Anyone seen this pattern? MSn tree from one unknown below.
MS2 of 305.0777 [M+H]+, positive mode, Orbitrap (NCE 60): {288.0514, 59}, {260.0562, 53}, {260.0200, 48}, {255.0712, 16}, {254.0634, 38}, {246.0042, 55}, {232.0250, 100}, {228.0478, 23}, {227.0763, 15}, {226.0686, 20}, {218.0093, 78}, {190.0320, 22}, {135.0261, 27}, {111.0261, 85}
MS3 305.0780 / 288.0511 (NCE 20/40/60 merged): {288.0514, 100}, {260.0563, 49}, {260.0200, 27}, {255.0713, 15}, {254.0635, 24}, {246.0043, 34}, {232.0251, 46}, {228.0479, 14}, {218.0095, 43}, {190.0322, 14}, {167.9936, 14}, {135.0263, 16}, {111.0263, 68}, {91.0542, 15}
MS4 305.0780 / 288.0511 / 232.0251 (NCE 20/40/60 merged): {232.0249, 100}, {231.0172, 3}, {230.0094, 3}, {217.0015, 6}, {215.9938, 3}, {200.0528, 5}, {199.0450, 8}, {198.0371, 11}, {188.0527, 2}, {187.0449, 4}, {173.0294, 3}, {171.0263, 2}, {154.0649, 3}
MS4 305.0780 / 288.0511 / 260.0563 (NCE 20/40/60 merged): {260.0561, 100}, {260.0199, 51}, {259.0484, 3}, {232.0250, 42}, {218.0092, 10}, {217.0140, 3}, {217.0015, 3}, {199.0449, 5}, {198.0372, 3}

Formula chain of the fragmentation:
C15H17N2OS2+, minus H3N gives C15H14NOS2+, minus C3H4O gives C12H10NS2+
C15H17N2OS2+, minus H3N gives C15H14NOS2+, minus CO gives C14H14NS2+
Question: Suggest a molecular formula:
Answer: C15H16N2OS2
Question: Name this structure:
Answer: 2-{[(5-methyl-2-thienyl)methylene]amino}-4,5,6,7-tetrahydro-1-benzothiophene-3-carboxamide
Question: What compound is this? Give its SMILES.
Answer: Cc1ccc(C=Nc2sc3c(c2C(N)=O)CCCC3)s1
